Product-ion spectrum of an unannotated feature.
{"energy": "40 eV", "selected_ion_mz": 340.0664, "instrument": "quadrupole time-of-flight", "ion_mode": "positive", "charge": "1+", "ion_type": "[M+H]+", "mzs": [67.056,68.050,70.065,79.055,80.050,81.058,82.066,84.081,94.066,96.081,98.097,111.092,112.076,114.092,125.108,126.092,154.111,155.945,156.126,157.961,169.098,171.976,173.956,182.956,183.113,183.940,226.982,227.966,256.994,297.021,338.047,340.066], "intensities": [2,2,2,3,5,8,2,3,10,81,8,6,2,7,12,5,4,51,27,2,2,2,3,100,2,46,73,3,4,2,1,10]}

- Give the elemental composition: C14H18BrN3O2
- What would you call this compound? 3-bromo-2-{6-methyl-octahydro-2H-pyrido[4,3-b][1,4]oxazine-4-carbonyl}pyridine
- SMILES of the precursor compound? CN1CCC2OCCN(C(=O)c3ncccc3Br)C2C1
